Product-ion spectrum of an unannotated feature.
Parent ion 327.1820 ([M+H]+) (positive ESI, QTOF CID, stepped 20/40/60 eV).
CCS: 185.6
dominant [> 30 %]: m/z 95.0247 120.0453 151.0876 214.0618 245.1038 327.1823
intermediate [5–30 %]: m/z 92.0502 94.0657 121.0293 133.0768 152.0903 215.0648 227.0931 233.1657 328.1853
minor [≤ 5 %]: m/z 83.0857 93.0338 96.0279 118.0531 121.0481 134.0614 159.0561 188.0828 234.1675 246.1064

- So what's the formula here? C18H22N4O2
- Candidate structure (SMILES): [nH]1ccc(C(=O)Nc2ccc(C(=O)N(C)C3CCCCC3)cc2)n1
- Library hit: N-{4-[cyclohexyl(methyl)carbamoyl]phenyl}-1H-pyrazole-3-carboxamide
